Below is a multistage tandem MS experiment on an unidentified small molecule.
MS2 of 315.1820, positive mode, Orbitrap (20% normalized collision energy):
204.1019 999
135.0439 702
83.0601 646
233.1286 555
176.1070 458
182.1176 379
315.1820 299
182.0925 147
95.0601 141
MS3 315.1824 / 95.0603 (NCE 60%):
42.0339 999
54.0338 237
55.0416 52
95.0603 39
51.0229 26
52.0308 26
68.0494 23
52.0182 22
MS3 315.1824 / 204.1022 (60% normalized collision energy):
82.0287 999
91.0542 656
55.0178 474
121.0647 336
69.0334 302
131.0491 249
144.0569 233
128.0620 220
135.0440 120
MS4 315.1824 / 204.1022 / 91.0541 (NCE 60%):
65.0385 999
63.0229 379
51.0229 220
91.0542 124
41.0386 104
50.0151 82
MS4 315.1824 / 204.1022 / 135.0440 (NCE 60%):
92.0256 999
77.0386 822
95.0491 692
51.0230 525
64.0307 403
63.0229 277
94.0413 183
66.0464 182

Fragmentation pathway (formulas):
C17H23N4O2+, minus C12H16N2O2 gives C5H7N2+
C17H23N4O2+, minus C5H9N3 gives C12H14NO2+, minus C5H7NO2 gives C7H7+
Question: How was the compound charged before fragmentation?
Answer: [M+H]+
Question: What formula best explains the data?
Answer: C17H22N4O2
Question: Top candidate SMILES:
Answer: COc1cccc(C2CCCN2C(=O)NCc2cnn(C)c2)c1
